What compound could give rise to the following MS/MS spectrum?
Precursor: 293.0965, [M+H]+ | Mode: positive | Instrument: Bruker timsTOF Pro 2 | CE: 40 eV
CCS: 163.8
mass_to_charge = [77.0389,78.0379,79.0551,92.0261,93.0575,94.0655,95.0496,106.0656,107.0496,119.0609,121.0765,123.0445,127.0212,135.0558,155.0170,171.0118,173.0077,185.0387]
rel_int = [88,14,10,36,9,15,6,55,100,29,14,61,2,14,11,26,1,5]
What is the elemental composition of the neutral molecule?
C14H16N2O3S
Best-matching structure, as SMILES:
COc1ccc(S(=O)(=O)NCCc2ccccn2)cc1
